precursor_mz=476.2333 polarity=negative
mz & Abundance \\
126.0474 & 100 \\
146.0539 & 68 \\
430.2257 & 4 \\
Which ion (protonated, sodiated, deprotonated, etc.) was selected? [M+HCOO]-. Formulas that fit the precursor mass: C16H32F3N5O5 (-1.1 ppm), C19H31F2N5O4 (+1.6 ppm), C18H37Cl2F2N5 (-10.0 ppm); 90 CHNOPSFCl formulas within 10 ppm. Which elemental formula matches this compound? C19H31F2N5O4. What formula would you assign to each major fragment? 430.2257 C19H30F2N5O4-; 146.0539 C5H6F2N3-; 126.0474 C5H5FN3-. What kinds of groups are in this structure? methoxy; urea; carbamate; piperidine; pyrazole. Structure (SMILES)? COCC1(CNC(=O)Nc2cn(C)nc2C(F)F)CCN(C(=O)OC(C)(C)C)CC1. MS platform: Bruker timsTOF Pro 2. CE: 40 eV. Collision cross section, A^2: 222.7.
